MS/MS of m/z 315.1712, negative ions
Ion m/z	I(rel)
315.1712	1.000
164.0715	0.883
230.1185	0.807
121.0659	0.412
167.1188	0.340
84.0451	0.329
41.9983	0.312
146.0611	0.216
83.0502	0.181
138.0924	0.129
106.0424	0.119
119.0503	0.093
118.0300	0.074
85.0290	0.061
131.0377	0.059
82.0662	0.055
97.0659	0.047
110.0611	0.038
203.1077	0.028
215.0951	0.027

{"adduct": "[M-H]-", "formula": "C18H24N2O3", "fragments": "230.1185 C14H16NO2-, 167.1188 C9H15N2O-, 164.0715 C9H10NO2-, 146.0611 C9H8NO-, 121.0659 C8H9O-, 84.0451 C4H6NO-, 83.0502 C5H7O-, 41.9983 CNO-", "diagnostic_ions": "41.9983 = cyanate", "groups": "amide; phenol; benzene ring; piperidine", "smiles": "c1(O)ccc(CC)cc1C(=O)N1CCC(NC(=O)C2CC2)CC1", "name": "N-[1-(5-ethyl-2-hydroxybenzoyl)piperidin-4-yl]cyclopropanecarboxamide", "instrument": "Orbitrap ID-X, MSn scans merged into one pseudo-MS2", "collision_energy": "merged NCE 20/40/45/60"}
